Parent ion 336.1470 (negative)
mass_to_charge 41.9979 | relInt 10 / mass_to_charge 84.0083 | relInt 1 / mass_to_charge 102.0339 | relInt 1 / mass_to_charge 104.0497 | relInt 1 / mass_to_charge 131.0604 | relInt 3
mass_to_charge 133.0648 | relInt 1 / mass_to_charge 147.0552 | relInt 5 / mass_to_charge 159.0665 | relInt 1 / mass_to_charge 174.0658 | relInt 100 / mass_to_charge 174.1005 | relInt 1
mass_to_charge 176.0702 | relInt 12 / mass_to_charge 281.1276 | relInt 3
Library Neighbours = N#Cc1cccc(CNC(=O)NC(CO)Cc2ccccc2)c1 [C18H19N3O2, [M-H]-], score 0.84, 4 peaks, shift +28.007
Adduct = [M-H]-
Candidate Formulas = C18H19N5O2 (+1.2 ppm), C10H20F5N5O2 (+1.7 ppm), C15H23ClF3N3 (+3.0 ppm); 19 CHNOPSFCl formulas within 5 ppm
Formula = C18H19N5O2
Fragments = 41.9979 CNO-
Rdbe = 12
Smiles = O=C(NC(CO)Cc1ccccc1)C(c1ccccc1)n1cnnn1
Instrument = Orbitrap ID-X
Collision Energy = NCE 20%
